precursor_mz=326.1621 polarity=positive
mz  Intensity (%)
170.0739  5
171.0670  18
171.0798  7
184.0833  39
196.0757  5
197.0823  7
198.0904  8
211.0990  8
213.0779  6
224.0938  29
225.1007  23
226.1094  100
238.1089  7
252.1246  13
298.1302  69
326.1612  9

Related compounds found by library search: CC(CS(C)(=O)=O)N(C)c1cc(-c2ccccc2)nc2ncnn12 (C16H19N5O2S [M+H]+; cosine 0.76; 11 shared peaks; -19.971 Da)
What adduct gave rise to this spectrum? [M+H]+
What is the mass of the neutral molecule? 325.1539
Determine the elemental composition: C17H19N5O2
Write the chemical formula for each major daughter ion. 298.1302 C15H16N5O2+; 226.1094 C12H12N5+; 224.0938 C12H10N5+
Any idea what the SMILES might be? CCOC(=O)C(C)N(C)c1cc(-c2ccccc2)nc2ncnn12
Known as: ethyl 2-[methyl({5-phenyl-[1,2,4]triazolo[1,5-a]pyrimidin-7-yl})amino]propanoate
Instrument: Bruker timsTOF Pro 2
Energy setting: 40 eV
CCS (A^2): 179.3
